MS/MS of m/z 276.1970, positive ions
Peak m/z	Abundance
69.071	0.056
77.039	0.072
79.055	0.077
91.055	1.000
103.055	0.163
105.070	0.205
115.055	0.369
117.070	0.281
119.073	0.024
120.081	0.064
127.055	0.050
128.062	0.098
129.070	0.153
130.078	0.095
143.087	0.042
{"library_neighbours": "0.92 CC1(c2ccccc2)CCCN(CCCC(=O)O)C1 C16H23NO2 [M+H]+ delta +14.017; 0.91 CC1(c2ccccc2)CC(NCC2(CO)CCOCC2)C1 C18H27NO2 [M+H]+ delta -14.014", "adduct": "[M+H]+", "neutral_mass": "275.1885", "formula": "C17H25NO2", "fragments": "117.070 C9H9+, 115.055 C9H7+, 91.055 C7H7+", "smiles": "c1ccc(C(CNC(=O)C2CCCC2)CC(C)O)cc1", "instrument": "Bruker timsTOF Pro 2", "collision_energy": "60 eV"}
